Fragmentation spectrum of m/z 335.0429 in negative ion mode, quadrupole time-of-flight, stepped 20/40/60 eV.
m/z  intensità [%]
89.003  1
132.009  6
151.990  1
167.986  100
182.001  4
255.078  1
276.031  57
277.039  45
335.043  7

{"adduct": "[M-H]-", "neutral_mass": "336.0513", "precursor_ion": "C15H12ClN2O5-", "fragments": "277.039 C13H10ClN2O3-; 276.031 C13H9ClN2O3-; 167.986 C7H3ClNO2-", "formula": "C15H13ClN2O5", "rdbe": "10", "groups": "carboxylic acid; amide; benzene ring; aryl chloride", "smiles": "O=C(O)COc1ccc(NC(=O)c2cc(C3CC3)no2)cc1Cl"}
